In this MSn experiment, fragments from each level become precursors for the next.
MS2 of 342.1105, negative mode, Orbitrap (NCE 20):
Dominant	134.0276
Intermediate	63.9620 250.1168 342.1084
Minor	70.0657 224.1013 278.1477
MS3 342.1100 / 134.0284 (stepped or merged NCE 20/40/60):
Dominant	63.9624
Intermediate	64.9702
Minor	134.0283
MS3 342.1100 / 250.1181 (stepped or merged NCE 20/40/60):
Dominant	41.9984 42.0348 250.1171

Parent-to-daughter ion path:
C12H19F3N3O3S-, minus C8H11F3N2O gives C4H8NO2S-
C12H19F3N3O3S-, minus C2H4O2S gives C10H15F3N3O-
adduct: [M-H]-
formula: C12H20F3N3O3S
smiles: O=C(NCC1CCN(CC(F)(F)F)C1)N1CCS(=O)(=O)CC1
